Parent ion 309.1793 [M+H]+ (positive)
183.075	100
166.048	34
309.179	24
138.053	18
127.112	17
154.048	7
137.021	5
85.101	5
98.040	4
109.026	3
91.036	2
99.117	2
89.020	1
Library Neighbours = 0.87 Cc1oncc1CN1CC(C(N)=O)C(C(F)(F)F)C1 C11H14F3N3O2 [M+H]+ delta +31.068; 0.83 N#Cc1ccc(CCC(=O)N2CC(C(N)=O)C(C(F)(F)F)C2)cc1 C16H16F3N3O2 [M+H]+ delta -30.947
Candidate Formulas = C16H27ClF2O (+0.6 ppm), C14H23F3N2O2 (+2.8 ppm), C16H30ClFS (-6.7 ppm), C17H20N6 (-9.5 ppm); 20 CHNOPSFCl formulas within 10 ppm
Formula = C14H23F3N2O2
Precursor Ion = C14H24F3N2O2+
Fragments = 183.075 C6H10F3N2O+; 166.048 C6H7F3NO+; 154.048 C5H7F3NO+; 138.053 C5H7F3N+; 137.021 C5H4F3O+; 127.112 C8H15O+; 85.101 C6H13+
Rdbe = 3
Smiles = CC(CC(=O)N1CC(C(N)=O)C(C(F)(F)F)C1)C(C)(C)C
Name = (3S,4S)-4-(trifluoromethyl)-1-(3,4,4-trimethylpentanoyl)pyrrolidine-3-carboxamide
Instrument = Bruker timsTOF Pro 2
Collision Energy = stepped 20/40/60 eV
Ccs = 168.8
